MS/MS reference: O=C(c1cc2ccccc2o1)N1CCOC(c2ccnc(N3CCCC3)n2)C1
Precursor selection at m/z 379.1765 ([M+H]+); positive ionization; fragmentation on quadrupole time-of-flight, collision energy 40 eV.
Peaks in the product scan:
145.029 [100]  188.071 [82]  192.114 [53]  144.045 [15]  190.098 [10]  150.067 [9]  308.141 [8]  379.177 [6]  89.040 [4]  164.119 [3]  162.104 [3]  150.103 [2]  261.135 [2]
